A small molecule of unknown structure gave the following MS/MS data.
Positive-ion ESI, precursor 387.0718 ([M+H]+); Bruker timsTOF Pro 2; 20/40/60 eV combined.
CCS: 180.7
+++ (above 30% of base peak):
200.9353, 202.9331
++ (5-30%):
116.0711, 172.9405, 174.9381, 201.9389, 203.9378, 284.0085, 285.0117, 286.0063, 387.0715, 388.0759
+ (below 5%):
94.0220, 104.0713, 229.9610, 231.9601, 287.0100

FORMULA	C16H20BrFN2O3
SMILES	CCN(CC(=O)O)C1CCN(C(=O)c2cc(F)ccc2Br)CC1
NAME	2-{[1-(2-bromo-5-fluorobenzoyl)piperidin-4-yl](ethyl)amino}acetic acid
